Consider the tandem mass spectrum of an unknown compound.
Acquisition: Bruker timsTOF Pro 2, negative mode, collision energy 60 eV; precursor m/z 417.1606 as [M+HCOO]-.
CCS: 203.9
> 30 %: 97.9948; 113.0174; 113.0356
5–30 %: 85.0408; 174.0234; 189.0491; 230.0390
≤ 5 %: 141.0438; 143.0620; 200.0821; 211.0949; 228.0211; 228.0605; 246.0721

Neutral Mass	372.1620
Precursor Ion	C20H25N4O4S-
Fragments	246.0721 C12H12N3OS-; 230.0390 C11H8N3OS-; 228.0605 C12H10N3S-; 189.0491 C10H9N2S-; 113.0356 C4H5N2O2-; 113.0174 C4H5N2S-; 97.9948 C3H2N2S-; 85.0408 C3H5N2O-
Formula	C19H24N4O2S
Rdbe	10
Groups	amide, thioether, benzene ring, imidazole
Smiles	C=C(C)CCN(CC(=O)NC)C(=O)c1cccc(-n2ccnc2SC)c1
Name	N-methyl-2-[N-(3-methylbut-3-en-1-yl)-1-{3-[2-(methylsulfanyl)-1H-imidazol-1-yl]phenyl}formamido]acetamide
